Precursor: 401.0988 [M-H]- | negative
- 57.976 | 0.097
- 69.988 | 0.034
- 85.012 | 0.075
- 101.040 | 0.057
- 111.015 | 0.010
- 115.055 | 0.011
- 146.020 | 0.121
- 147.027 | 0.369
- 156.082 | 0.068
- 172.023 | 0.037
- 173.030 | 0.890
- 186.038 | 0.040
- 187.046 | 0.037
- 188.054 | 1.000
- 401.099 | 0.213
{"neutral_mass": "402.1072", "formula": "C20H22N2O3S2", "smiles": "COc1ccc(S(=O)(=O)NCCc2sc(-c3ccccc3)nc2C)cc1C", "instrument": "Orbitrap ID-X, MSn scans merged into one pseudo-MS2", "collision_energy": "NCE 20/30/40/60 merged"}
